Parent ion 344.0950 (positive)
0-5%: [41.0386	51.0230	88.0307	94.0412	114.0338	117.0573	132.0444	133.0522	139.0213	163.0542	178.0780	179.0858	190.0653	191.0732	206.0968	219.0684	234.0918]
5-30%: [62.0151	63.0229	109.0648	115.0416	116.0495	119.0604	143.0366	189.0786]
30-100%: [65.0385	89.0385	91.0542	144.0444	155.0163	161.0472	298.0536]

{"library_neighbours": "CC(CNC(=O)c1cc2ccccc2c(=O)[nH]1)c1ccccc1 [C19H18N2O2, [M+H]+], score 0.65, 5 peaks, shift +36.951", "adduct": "[M+H]+", "candidate_formulas": "C18H17NO4S (-0.3 ppm), C7H17ClF3N5O5 (+2.0 ppm), C11H17N7O2S2 (-2.3 ppm), C19H18FNS2 (+3.7 ppm), C11H20ClFN3O4P (+3.9 ppm); 43 CHNOPSFCl formulas within 5 ppm", "formula": "C18H17NO4S", "fragments": "161.0472 C9H7NO2+; 155.0163 C7H7O2S+; 144.0444 C9H6NO+; 91.0542 C7H7+; 89.0385 C7H5+", "class": "Indolecarboxylic acids and derivatives", "groups": "ester; benzene ring; indole", "smiles": "CCOC(=O)c1cc2ccccc2n1S(=O)(=O)c1ccc(C)cc1", "name": "NOD-IN-1", "instrument": "Orbitrap ID-X, MSn scans merged into one pseudo-MS2", "collision_energy": "stepped or merged NCE 15/20/40/60"}
